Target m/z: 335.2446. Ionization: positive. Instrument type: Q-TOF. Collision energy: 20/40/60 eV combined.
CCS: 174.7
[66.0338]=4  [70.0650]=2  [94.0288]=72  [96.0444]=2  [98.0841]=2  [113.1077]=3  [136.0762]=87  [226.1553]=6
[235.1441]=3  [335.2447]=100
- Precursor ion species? [M+H]+
- Candidate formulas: C18H30N4O2 (+1.3 ppm), C15H31FN4O3 (-2.1 ppm), C14H26N10 (+9.4 ppm); 14 CHNOPSFCl formulas within 10 ppm
- State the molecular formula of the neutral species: C18H30N4O2
- SMILES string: CC(C)n1cccc1C(=O)N1CCOC(CN2CCN(C)CC2)C1
- Name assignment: 2-[(4-methylpiperazin-1-yl)methyl]-4-[1-(propan-2-yl)-1H-pyrrole-2-carbonyl]morpholine
